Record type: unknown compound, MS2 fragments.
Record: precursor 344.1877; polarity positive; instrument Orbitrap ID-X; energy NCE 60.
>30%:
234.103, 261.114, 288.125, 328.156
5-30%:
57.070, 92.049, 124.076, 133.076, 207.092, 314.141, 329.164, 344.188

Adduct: [M+H]+
Neutral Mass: 343.1797
Fragments: 329.164 C20H19N5+, 328.156 C20H18N5+, 314.141 C19H16N5+, 288.125 C17H14N5+, 234.103 C15H12N3+, 92.049 C6H6N+, 57.070 C4H9+
Diagnostic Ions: 57.070 = butyl cation
Formula: C21H21N5
Rdbe: 14
Groups: benzene ring; pyridine; imidazole
Smiles: Cc1cccc(-c2[nH]c(C(C)(C)C)nc2-c2ccc3nccnc3c2)n1
